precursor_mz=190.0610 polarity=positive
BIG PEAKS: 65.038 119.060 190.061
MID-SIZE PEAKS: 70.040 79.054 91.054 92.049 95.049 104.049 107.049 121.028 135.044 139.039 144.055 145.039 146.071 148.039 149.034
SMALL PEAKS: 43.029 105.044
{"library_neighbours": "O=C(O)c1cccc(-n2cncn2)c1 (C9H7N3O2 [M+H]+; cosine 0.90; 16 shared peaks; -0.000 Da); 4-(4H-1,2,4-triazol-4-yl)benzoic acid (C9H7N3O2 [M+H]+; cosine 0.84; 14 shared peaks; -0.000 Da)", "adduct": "[M+H]+", "formula": "C9H7N3O2", "smiles": "c1ncnn1-c1ccc(C(=O)O)cc1", "name": "4-(1H-1,2,4-Triazol-1-yl)benzoic Acid", "instrument": "Orbitrap ID-X", "collision_energy": "NCE 45"}
